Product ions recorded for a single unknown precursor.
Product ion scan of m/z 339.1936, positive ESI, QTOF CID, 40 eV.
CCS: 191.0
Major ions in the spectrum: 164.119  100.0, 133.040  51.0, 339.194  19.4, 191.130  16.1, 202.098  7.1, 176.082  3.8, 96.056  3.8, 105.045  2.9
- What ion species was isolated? [M+H]+
- Mass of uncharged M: 338.1855
- Elemental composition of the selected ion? C18H23N6O+
- Which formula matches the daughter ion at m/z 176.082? C9H10N3O+
- Identify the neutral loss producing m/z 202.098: C7H11N3
- Best-fit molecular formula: C18H22N6O
- SMILES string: CC1c2nnc(C3CCCC3)n2CCN1C(=O)c1cc(C#N)cn1C
